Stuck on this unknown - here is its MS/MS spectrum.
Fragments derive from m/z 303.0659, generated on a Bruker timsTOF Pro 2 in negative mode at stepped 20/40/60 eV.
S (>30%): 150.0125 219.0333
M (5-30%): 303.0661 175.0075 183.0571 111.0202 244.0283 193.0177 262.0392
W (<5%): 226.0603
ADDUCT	[M-H]-
FORMULA	C14H13ClN4O2
GROUPS	amide; benzene ring; indole; aryl chloride
SMILES	Cc1noc(C(C)NC(=O)c2[nH]c3ccccc3c2Cl)n1
